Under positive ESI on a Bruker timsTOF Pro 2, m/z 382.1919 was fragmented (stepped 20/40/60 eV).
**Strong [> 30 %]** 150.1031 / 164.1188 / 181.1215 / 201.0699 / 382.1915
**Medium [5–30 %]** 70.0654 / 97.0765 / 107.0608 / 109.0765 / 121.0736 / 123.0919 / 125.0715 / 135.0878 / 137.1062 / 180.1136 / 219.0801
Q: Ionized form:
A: [M+H]+
Q: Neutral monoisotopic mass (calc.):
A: 381.1835
Q: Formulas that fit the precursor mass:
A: C17H27N5O3S (+3.1 ppm), C20H23F4N3 (+4.8 ppm), C16H31NO7S (+6.6 ppm); 60 CHNOPSFCl formulas within 10 ppm
Q: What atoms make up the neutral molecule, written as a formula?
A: C17H27N5O3S
Q: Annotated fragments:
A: 180.1136 C9H14N3O+; 164.1188 C9H14N3+; 150.1031 C8H12N3+; 137.1062 C8H13N2+; 125.0715 C6H9N2O+; 123.0919 C7H11N2+; 109.0765 C6H9N2+; 70.0654 C4H8N+
Q: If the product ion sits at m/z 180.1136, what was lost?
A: C8H14N2O2S
Q: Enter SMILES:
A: n1(CC)cc(C2CN(S(=O)(=O)c3c(CC)nn(C)c3CC)CCO2)cn1
